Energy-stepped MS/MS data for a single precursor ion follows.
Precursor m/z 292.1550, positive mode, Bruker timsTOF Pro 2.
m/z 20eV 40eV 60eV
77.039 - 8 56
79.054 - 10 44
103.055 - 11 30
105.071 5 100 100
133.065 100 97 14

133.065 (C9H9O+) rules the low-energy spectrum, and 105.071 (C8H9+) rules the high-energy one.
Q: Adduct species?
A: [M+H]+
Q: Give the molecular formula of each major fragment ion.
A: 133.065 C9H9O+; 105.071 C8H9+; 103.055 C8H7+; 77.039 C6H5+
Q: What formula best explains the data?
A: C16H21NO4
Q: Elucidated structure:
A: Cc1cccc(C(=O)N(CC(=O)O)C2CCOCC2)c1C
